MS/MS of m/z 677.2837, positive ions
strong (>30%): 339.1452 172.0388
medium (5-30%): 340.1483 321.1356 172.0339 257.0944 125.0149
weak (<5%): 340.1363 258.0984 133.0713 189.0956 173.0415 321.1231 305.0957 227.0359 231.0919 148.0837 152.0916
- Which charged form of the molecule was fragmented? [2M+H]+
- MolecularFormula: C18H18N4O3
- Exam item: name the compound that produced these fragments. 2-hydroxy-N-[(2S,3S)-2-(1-methyl-1H-pyrazol-5-yl)oxolan-3-yl]quinoline-4-carboxamide
- Structure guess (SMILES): c1cnn(C)c1C1OCCC1NC(=O)c1cc(O)nc2ccccc12
- Which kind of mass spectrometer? Bruker timsTOF Pro 2
- Which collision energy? 20/40/60 eV combined
- CCS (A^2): 244.5
